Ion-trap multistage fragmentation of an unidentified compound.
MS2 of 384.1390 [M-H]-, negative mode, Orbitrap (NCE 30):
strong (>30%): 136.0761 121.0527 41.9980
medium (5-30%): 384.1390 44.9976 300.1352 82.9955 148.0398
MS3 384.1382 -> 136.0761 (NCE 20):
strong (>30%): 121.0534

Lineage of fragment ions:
C20H22N3O3S- -(C12H12N2O2S)-> C8H10NO-
1. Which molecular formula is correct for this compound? C20H23N3O3S
2. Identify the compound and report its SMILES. COc1ccc(C)cc1NC(=O)N1CC2CC(NC(=O)c3cccs3)C1C2
